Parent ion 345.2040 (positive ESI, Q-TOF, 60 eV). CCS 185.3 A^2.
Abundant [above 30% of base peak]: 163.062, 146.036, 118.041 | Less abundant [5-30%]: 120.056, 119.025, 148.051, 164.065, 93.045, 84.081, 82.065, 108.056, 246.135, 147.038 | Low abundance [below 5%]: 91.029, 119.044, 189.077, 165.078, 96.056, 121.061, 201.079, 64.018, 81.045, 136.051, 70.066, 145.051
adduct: [M+H]+
formula: C17H24N6O2
rdbe: 9
smiles: CC(C)(C)NC(=O)N1CCC(NC(=O)c2ccc3nncn3c2)CC1
